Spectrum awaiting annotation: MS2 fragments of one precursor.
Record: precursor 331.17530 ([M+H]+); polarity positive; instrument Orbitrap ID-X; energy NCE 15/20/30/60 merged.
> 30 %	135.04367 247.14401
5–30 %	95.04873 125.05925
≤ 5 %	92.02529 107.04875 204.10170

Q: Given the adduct [M+H]+, what is the neutral mass? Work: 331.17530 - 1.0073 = 330.1680 Da.
Mass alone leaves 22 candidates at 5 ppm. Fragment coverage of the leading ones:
C11H23N8O2P -0.4 ppm, 100%
C12H23ClN8O -0.9 ppm, 100%
C17H22N4O3 -3.5 ppm, 100%
Tie-break: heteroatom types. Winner C17H22N4O3 (-3.5 ppm, RDBE 9); runner-up C11H23N8O2P needs more element kinds.
Working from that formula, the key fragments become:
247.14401 C14H19N2O2+, loss of C3H4N2O
135.04367 C8H7O2+, loss of C9H16N4O; methylenedioxybenzyl or methoxybenzoyl
107.04875 C7H7O+, loss of C10H16N4O2
95.04873 C6H7O+, loss of C11H16N4O2
The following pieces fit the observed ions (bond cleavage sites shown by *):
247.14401 *C(C)N1CCN(C(=O)c2cccc(OC)c2)CC1
135.04367 *C(=O)c1cccc(OC)c1
107.04875 *c1cccc(OC)c1
95.04873 *Oc1cccc(*)c1
Which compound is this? 1-(3-methoxybenzoyl)-4-[1-(3-methyl-1,2,4-oxadiazol-5-yl)ethyl]piperazine, C17H22N4O3, SMILES COc1cccc(C(=O)N2CCN(C(C)c3nc(C)no3)CC2)c1.
